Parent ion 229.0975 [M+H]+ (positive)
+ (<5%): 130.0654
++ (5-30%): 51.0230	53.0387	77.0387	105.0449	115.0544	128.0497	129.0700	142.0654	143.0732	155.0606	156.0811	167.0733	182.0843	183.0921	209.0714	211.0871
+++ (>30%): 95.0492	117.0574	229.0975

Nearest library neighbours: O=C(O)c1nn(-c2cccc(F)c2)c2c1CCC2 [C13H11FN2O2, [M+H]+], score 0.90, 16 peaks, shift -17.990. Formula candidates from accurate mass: C5H14ClFN6O (+0.3 ppm), C13H12N2O2 (+1.5 ppm), C7H18Cl2N4 (-2.8 ppm), C10H16ClF3 (+4.2 ppm); 7 CHNOPSFCl formulas within 5 ppm. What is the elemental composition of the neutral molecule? C13H12N2O2. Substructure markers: 77.0387 = phenyl. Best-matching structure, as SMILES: O=C(O)c1nn(-c2ccccc2)c2c1CCC2. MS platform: Orbitrap ID-X. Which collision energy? NCE 60%.
